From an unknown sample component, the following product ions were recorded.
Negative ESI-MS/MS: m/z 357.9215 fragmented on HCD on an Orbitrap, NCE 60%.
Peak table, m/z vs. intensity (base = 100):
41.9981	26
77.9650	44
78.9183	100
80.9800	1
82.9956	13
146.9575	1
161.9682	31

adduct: [M-H]-
formula: C12H10BrNO3S2
smiles: O=C(Cc1ccc(Br)cc1)NS(=O)(=O)c1cccs1
